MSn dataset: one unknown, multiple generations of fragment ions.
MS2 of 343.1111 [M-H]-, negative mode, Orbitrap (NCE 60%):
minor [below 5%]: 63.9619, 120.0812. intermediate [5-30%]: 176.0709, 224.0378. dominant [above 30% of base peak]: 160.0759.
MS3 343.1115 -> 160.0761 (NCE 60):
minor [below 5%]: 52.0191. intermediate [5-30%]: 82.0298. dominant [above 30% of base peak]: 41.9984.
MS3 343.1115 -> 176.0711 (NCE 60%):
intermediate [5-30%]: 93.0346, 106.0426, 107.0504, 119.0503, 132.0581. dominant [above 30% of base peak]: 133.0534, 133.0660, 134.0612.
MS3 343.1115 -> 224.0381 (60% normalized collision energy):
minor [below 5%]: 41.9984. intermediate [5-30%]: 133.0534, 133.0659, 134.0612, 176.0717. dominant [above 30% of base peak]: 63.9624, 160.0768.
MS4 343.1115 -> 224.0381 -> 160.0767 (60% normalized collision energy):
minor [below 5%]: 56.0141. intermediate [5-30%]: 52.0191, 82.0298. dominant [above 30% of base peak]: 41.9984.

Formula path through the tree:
C18H19N2O3S- -(C8H9NO2S)-> C10H10NO-
C18H19N2O3S- -(C8H9N)-> C10H10NO3S- -(O2S)-> C10H10NO-
1. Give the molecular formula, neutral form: C18H20N2O3S
2. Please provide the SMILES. Cc1cccc(C)c1NS(=O)(=O)c1ccc(C2CNC(=O)C2)cc1
3. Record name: N-(2,6-dimethylphenyl)-4-(5-oxo-3-pyrrolidinyl)benzenesulfonamide
